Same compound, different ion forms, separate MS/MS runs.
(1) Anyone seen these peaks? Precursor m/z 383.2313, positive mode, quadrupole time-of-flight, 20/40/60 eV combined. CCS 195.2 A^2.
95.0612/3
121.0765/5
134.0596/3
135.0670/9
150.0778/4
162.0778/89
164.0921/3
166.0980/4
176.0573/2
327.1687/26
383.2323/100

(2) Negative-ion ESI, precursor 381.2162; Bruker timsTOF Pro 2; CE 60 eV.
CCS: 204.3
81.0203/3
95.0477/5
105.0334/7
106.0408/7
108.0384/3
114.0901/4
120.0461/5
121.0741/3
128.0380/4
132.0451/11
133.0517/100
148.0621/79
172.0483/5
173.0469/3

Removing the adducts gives 382.2240 from 383.2313 as [M+H]+; 382.2235 from 381.2162 as [M-H]-.
1. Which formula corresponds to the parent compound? C19H26N8O
2. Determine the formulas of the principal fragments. from the [M-H]- precursor, 133.0517 C6H5N4-, 128.0380 C8H4N2-, 106.0408 C5H4N3-
3. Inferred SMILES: Cc1nnc2ccc(NCC3CC(=O)N(C(C)(C)C)C3c3cnn(C)c3)nn12
